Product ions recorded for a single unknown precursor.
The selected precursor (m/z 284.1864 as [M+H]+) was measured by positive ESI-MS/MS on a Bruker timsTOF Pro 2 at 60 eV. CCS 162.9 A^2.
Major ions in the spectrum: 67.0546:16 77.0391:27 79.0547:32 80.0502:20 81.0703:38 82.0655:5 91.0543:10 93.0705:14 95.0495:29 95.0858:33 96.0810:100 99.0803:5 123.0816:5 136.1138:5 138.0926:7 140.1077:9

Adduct [M+H]+ -> M = 284.1864 - 1.0073 = 283.1791 Da
11 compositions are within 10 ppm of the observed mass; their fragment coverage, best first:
C15H25NO4 +2.7 ppm, 100%
C13H22FN5O -6.1 ppm, 100%
C16H21N5 -2.0 ppm, 97%
Tie-break: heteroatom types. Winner C15H25NO4 (+2.7 ppm, RDBE 4); runner-up C13H22FN5O needs more element kinds.
Product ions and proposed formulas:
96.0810 C6H10N+, loss of C9H16O4
95.0858 C7H11+, loss of C8H15NO4
95.0495 C6H7O+, loss of C9H19NO3
81.0703 C6H9+, loss of C9H17NO4
79.0547 C6H7+, loss of C9H19NO4
So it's COCC1(C(=O)N2CCCC(CCC(=O)O)C2)CCC1, which fits C15H25NO4.
